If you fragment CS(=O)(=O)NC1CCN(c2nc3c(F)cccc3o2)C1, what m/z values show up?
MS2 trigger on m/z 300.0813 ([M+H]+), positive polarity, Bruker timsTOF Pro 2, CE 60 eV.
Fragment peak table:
strong (>30%): 165.0467 138.0354
medium (5-30%): 153.0464 83.0301 137.0277 95.0297 151.0428 176.0607 152.0424 108.0249 109.0325 111.0247
Ion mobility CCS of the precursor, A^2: 160.3
